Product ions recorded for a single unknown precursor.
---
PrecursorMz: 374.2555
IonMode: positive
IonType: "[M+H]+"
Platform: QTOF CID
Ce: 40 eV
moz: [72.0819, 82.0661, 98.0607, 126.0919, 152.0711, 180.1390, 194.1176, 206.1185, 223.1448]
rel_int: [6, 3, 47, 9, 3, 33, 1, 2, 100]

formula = C20H31N5O2
groups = amide, urea, piperidine, pyrrolidine, pyrazole
smiles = CC(C1CC1)n1cc(NC(=O)N2CCC(CC(=O)N3CCCC3)CC2)cn1
name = N-[1-(1-cyclopropylethyl)-1H-pyrazol-4-yl]-4-[2-oxo-2-(pyrrolidin-1-yl)ethyl]piperidine-1-carboxamide
